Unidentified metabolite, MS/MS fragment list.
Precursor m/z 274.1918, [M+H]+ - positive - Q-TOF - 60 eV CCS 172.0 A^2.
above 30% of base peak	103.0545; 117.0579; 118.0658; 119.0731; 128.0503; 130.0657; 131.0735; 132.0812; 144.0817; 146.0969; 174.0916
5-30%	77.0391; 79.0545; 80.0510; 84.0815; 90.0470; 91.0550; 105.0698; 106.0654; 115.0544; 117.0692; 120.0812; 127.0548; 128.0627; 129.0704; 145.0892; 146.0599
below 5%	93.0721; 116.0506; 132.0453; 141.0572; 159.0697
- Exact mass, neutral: 273.1841
- Major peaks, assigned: 174.0916 C11H12NO+; 146.0969 C10H12N+; 144.0817 C10H10N+; 132.0812 C9H10N+; 131.0735 C9H9N+; 130.0657 C9H8N+; 118.0658 C8H8N+; 117.0579 C8H7N+
- Identify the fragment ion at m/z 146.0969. C10H12N+
- Formula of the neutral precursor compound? C16H23N3O
- Compound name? 6-(1-{[(pyrrolidin-3-yl)methyl]amino}ethyl)-1,2,3,4-tetrahydroquinolin-2-one
- Annotated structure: c12cc(C(C)NCC3CCNC3)ccc1NC(=O)CC2
